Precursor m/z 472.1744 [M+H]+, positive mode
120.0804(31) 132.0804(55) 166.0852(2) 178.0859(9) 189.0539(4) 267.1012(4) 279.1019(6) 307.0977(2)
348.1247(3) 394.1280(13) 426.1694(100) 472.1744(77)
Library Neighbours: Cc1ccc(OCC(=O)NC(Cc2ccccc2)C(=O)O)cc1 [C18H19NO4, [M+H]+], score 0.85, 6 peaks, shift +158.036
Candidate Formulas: C20H28F2N5O2PS (+0.4 ppm), C20H29N3O8S (-0.9 ppm), C28H25NO6 (-2.3 ppm), C19H34ClNO8S (-4.8 ppm); 128 CHNOPSFCl formulas within 5 ppm
Formula: C28H25NO6
Precursor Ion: C28H26NO6+
Rdbe: 17
Smiles: Cc1c(Cc2ccccc2)c(=O)oc2cc(OCC(=O)NC(Cc3ccccc3)C(=O)O)ccc12
Instrument: Orbitrap ID-X
Collision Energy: NCE 20%
